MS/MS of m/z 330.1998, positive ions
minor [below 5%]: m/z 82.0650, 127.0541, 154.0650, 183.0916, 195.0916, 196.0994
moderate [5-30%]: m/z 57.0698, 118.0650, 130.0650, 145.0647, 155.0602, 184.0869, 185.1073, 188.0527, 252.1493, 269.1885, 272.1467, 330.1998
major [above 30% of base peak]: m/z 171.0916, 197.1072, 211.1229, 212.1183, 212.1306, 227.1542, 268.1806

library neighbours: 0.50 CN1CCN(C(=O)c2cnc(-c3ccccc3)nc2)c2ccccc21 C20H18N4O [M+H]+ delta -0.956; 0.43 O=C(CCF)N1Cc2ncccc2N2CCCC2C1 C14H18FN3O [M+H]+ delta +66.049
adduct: [M+H]+
formula: C19H27N3S
precursor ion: C19H28N3S+
diagnostic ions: 57.0698 = butyl cation
groups: secondary amine; thioether; benzene ring; piperidine
smiles: c1(C2=NC3(CCNCC3)N=C2SCC)ccc(C(C)(C)C)cc1
instrument: Orbitrap ID-X, MSn scans merged into one pseudo-MS2
collision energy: NCE 20/40/45/60 merged
